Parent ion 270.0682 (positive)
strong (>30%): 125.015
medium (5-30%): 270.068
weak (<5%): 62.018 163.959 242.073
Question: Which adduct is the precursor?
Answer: [M+H]+
Question: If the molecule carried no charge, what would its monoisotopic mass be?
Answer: 269.0607
Question: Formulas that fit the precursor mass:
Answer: C9H11F4N3S (-0.2 ppm), C16H12ClNO (+0.7 ppm), C6H10ClF2N7O (+2.2 ppm), C14H8FN3O2 (+3.2 ppm); 13 CHNOPSFCl formulas within 5 ppm
Question: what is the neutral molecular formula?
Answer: C16H12ClNO
Question: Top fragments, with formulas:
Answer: 125.015 C7H6Cl+
Question: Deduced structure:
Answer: c1cccc2c(C=O)cn(Cc3ccc(Cl)cc3)c12
Question: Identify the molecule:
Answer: Oncrasin-1
Question: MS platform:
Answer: Orbitrap ID-X
Question: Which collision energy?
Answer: NCE 30
